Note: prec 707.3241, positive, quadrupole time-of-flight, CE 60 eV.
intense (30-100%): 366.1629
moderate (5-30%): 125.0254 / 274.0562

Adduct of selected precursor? [2M+Na]+
From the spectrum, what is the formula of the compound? C18H22N4O3
Any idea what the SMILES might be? Cn1cc(CNC(=O)N2CCC(c3ccccc3C(=O)O)CC2)cn1
